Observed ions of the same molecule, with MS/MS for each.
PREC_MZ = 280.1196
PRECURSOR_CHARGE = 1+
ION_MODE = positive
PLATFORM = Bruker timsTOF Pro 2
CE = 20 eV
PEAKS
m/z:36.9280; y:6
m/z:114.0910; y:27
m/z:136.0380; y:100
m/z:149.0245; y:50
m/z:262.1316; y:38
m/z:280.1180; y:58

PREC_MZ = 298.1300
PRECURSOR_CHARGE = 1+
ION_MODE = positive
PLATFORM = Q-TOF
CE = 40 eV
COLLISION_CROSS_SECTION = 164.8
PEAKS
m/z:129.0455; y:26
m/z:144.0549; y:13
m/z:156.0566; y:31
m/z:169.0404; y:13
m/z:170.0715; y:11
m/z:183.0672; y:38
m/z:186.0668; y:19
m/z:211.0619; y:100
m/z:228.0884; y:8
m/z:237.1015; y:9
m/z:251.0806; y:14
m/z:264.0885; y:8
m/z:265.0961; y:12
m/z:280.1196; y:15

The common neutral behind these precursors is 297.1229 from 280.1196 as [M+H-H2O]+; 297.1227 from 298.1300 as [M+H]+.
1. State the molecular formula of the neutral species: C15H15N5O2
2. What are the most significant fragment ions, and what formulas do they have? from the [M+H-H2O]+ precursor, 136.0380 C5H4N4O+
3. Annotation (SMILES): O=c1[nH]c(NC2(CO)CC2)nc2c1cnn2-c1ccccc1
4. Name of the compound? 6-{[1-(hydroxymethyl)cyclopropyl]amino}-1-phenyl-1H,4H,5H-pyrazolo[3,4-d]pyrimidin-4-one
